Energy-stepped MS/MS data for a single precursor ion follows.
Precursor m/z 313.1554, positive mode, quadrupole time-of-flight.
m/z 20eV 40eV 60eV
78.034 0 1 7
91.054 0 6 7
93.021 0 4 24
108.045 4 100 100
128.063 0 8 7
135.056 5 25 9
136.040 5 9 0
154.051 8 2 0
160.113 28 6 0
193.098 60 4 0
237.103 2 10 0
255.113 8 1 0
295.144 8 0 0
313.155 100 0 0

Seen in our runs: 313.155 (C18H21N2O3+) tops the low-energy scan, 108.045 (C6H6NO+) tops the high-energy scan.
Adduct	[M+H]+
Fragments	237.103 C15H13N2O+; 193.098 C10H13N2O2+; 160.113 C11H14N+; 135.056 C7H7N2O+; 108.045 C6H6NO+; 93.021 C5H3NO+
Formula	C18H20N2O3
Smiles	COc1ccnc(C(=O)N2CC(c3ccccc3)OCC2C)c1
